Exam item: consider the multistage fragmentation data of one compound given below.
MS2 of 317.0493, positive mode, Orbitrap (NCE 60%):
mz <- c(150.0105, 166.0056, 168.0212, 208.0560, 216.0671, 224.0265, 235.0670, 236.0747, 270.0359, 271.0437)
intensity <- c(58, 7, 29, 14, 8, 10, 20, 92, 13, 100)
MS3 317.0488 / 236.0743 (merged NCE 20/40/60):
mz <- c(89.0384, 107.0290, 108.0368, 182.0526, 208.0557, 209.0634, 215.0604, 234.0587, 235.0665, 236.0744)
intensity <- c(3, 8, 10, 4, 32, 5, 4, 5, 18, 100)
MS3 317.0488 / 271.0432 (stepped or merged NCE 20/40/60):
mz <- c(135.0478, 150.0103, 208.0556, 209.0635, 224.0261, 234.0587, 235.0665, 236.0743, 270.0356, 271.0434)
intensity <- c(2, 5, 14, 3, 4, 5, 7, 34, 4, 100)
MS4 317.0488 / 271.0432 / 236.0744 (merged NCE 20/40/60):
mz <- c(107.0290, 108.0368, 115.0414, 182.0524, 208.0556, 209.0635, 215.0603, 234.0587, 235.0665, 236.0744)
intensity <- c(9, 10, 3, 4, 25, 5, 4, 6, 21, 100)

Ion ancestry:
C16H11ClFN2O2+, minus CH2ClO2 gives C15H9FN2+
C16H11ClFN2O2+, minus CH2O2 gives C15H9ClFN2+, minus Cl gives C15H9FN2+
1. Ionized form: [M+H]+
2. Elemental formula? C16H10ClFN2O2
3. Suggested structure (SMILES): O=C(O)c1cc(Nc2ccc(F)cc2)c2cccc(Cl)c2n1
